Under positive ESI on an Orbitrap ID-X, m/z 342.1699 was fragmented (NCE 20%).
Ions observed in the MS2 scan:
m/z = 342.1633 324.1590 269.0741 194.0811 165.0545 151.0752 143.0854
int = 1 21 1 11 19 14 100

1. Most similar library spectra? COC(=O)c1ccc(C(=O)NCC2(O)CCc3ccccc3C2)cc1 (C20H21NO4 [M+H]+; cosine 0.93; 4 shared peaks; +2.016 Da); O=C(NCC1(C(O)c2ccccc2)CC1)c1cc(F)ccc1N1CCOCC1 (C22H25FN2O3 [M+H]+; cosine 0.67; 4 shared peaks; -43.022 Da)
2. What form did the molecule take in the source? [M+H]+
3. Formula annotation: C20H23NO4
4. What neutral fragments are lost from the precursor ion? H2O (water) to 324.1590
5. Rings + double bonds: 10
6. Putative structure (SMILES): COc1cc(OC)cc(C(=O)NCC2(O)CCc3ccccc3C2)c1
